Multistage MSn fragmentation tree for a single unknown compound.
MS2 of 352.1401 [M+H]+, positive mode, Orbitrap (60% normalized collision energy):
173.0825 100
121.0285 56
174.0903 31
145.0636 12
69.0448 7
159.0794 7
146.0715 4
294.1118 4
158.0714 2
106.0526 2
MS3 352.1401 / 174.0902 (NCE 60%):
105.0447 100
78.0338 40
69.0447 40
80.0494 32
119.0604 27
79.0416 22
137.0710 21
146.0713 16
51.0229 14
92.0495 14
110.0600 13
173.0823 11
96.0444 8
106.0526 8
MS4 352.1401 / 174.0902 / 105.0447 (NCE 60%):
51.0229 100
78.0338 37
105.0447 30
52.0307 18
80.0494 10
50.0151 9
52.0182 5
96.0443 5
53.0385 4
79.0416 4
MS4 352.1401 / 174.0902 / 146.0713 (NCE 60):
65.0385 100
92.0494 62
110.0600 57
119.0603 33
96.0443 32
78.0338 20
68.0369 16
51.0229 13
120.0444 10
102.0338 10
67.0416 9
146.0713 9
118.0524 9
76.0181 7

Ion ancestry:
C18H18N5O3+, minus C9H8NO3 gives C9H10N4+, minus C3H5N2 gives C6H5N2+
C18H18N5O3+, minus C9H8NO3 gives C9H10N4+, minus CH2N gives C8H8N3+
formula	C18H17N5O3
smiles	NC(=O)COc1ccc(C(=O)NCc2ccnc(-n3ccnc3)c2)cc1
